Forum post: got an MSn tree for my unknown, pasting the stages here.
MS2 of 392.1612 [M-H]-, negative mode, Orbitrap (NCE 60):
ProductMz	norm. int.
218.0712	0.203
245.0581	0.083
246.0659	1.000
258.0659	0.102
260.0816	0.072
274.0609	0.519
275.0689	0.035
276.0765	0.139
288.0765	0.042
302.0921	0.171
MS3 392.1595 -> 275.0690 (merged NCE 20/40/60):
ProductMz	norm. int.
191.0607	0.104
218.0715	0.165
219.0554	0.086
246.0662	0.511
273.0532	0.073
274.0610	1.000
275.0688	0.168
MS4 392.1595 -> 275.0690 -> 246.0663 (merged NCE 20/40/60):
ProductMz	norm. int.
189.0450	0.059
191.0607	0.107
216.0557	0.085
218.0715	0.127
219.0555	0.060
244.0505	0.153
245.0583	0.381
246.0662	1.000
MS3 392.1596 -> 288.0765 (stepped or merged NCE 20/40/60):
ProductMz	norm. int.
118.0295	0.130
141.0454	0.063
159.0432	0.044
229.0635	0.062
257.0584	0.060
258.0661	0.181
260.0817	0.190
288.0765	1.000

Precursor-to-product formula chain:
C22H22N3O4- -(C6H13O2)-> C16H9N3O2- -(CHO)-> C15H8N3O-
C22H22N3O4- -(C5H12O2)-> C17H10N3O2-
Composition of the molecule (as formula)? C22H23N3O4. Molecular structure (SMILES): C#Cc1cccc(Nc2ncnc3cc(OCCOC)c(OCCOC)cc23)c1. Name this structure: Erlotinib.
